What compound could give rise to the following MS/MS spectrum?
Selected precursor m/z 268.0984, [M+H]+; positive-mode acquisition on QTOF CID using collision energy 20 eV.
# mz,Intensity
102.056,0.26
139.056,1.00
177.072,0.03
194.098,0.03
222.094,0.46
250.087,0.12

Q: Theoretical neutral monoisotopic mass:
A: 267.0907
Q: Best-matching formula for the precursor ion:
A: C13H15FNO4+
Q: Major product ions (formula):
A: 250.087 C13H13FNO3+; 222.094 C12H13FNO2+; 194.098 C11H13FNO+; 177.072 C11H10FO+; 139.056 C8H8FO+; 102.056 C4H8NO2+
Q: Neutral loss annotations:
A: H2O (water) to 250.087, CH2O2 (formic acid (or H2O + CO)) to 222.094
Q: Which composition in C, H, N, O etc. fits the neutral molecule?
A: C13H14FNO4
Q: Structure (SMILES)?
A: COc1ccc(CC(=O)NC2(C(=O)O)CC2)cc1F
